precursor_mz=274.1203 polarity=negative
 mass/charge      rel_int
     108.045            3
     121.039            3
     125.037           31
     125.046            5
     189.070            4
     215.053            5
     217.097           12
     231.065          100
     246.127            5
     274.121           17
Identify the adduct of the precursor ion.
[M-H]-
From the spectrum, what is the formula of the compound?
C14H17N3O3
Q: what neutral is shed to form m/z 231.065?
C3H7
DBE:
8
Tentative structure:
CCCN(C(=O)c1ccncc1)C1CC(=O)N(C)C1=O
So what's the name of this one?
N-(1-methyl-2,5-dioxopyrrolidin-3-yl)-N-propylpyridine-4-carboxamide
MS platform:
Bruker timsTOF Pro 2
Which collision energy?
20 eV
CCS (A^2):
160.6
